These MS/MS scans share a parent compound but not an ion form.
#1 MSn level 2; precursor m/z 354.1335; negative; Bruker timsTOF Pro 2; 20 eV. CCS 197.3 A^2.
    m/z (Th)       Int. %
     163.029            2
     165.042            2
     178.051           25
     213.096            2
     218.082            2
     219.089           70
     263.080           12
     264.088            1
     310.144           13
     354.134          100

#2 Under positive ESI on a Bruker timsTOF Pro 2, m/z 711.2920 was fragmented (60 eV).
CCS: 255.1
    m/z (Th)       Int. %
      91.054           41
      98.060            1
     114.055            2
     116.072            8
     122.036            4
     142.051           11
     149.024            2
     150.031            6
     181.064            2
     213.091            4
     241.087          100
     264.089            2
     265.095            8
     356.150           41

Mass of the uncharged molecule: 355.1408 from 354.1335 as [M-H]-; 355.1424 from 711.2920 as [2M+H]+.
Assigned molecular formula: C20H21NO5. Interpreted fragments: from the [M-H]- precursor, 310.144 C19H20NO3-; 263.080 C13H13NO5-; 219.089 C12H13NO3-; 178.051 C9H8NO3-. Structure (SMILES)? COc1cc(C(=O)N2CCC(C(=O)O)C2)ccc1OCc1ccccc1.
